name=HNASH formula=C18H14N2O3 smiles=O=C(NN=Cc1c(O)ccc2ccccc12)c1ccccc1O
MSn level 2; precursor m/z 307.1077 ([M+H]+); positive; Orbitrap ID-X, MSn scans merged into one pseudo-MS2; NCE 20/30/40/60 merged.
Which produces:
{65.0386, 22}
{89.0386, 5}
{115.0542, 51}
{121.0284, 29}
{142.0652, 15}
{163.0504, 5}
{170.0602, 100}
{187.0868, 23}
